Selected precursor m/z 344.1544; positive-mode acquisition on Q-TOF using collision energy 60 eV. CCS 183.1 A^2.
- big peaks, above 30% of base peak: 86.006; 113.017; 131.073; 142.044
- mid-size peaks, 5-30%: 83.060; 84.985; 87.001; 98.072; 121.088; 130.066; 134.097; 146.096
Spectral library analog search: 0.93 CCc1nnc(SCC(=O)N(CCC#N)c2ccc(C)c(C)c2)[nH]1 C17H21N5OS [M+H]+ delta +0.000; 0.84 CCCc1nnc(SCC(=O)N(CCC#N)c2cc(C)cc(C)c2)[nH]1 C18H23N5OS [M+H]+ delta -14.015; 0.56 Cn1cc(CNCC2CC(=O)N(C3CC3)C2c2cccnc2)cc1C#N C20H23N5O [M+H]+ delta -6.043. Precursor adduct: [M+H]+. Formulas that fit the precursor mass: C17H21N5OS (+1.3 ppm), C13H26FNO6S (+1.9 ppm), C14H31ClNO2PS (-8.9 ppm), C14H22ClF4N3 (+9.6 ppm); 50 CHNOPSFCl formulas within 10 ppm. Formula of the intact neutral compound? C17H21N5OS. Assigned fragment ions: 146.096 C10H12N+; 142.044 C5H8N3S+; 134.097 C9H12N+; 131.073 C9H9N+; 121.088 C8H11N+; 113.017 C4H5N2S+; 98.072 C4H8N3+; 84.985 C2HN2S+. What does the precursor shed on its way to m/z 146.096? C7H10N4OS. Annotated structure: CCc1nnc(SCC(=O)N(CCC#N)c2cc(C)cc(C)c2)[nH]1.
